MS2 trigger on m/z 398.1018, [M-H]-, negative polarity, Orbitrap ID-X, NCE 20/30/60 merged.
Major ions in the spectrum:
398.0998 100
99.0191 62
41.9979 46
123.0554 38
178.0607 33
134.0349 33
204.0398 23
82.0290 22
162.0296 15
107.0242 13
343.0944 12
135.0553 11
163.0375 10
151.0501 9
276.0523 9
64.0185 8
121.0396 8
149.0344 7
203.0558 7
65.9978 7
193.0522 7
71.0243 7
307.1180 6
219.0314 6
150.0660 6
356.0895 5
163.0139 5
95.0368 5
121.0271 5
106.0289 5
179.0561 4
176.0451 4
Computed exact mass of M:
399.1098
Which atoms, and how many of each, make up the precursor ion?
C19H17ClN5O3-
Notable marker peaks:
41.9979 = cyanate
What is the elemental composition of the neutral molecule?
C19H18ClN5O3
Rings/DBs:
13
Anyone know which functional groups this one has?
amide; benzene ring; indole; aryl chloride
Name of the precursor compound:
N-[2-(5-CHLORO-1H-INDOL-3-YL)ETHYL]-2-{3,4-DIMETHYL-7-OXO-6H,7H-[1,2]OXAZOLO[3,4-D]PYRIDAZIN-6-YL}ACETAMIDE
SMILES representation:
Cc1nn(CC(=O)NCCc2c[nH]c3ccc(Cl)cc23)c(=O)c2noc(C)c12
